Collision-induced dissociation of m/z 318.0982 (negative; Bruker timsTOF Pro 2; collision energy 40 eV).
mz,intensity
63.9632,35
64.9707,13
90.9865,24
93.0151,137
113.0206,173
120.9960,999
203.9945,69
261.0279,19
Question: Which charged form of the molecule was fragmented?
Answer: [M-H]-
Question: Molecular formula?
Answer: C14H19F2NO3S
Question: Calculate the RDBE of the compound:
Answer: 5
Question: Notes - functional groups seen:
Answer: sulfonamide, benzene ring, aryl fluoride
Question: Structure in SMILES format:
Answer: CC(C)(C)C(NS(=O)(=O)C1COC1)c1ccc(F)cc1F
Question: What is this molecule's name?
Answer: N-[1-(2,4-difluorophenyl)-2,2-dimethylpropyl]oxetane-3-sulfonamide
